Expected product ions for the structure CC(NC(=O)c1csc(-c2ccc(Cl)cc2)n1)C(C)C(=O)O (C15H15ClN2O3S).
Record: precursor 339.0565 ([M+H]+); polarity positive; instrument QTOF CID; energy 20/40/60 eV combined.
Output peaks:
30-100%: [265.0205,221.9782]
5-30%: [339.0573,321.0465,239.9888,193.9835,159.0145,150.0116,83.0506]
0-5%: [239.0049,220.9944,166.9725]
CCS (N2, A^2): 180.1
